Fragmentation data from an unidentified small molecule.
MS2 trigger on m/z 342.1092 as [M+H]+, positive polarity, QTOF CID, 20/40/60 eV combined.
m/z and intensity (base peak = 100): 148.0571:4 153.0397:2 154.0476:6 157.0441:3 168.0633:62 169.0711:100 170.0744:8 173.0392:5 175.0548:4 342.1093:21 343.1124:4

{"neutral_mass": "341.1010", "precursor_ion": "C15H18F2N3O2S+", "formula": "C15H17F2N3O2S", "rdbe": "8", "smiles": "c1c(S(=O)(=O)N2CCCc3cc(F)cc(F)c32)nc(C)n1CC"}
